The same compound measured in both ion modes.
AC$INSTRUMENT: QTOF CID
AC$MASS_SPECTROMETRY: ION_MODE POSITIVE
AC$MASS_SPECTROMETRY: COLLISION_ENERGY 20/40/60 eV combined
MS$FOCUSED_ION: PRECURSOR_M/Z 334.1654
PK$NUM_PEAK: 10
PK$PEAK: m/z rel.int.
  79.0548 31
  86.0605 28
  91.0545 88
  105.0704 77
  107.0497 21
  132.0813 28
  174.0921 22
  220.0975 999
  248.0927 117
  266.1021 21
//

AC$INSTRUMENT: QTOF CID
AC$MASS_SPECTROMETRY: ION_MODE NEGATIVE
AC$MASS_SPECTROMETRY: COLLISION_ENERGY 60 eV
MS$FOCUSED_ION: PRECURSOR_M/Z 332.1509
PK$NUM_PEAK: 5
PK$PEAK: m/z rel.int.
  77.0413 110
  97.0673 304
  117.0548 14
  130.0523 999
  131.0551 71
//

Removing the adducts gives 333.1581 from 334.1654 as [M+H]+, 333.1582 from 332.1509 as [M-H]-.
Q: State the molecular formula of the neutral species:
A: C18H23NO5
Q: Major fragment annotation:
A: from the [M+H]+ precursor, 248.0927 C13H14NO4+; 220.0975 C12H14NO3+; 105.0704 C8H9+; 91.0545 C7H7+; 79.0548 C6H7+
Q: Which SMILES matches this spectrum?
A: O=C(O)C1CN(C(=O)C(OC2CCCC2)c2ccccc2)CCO1
Q: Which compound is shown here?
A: 4-[2-(cyclopentyloxy)-2-phenylacetyl]morpholine-2-carboxylic acid
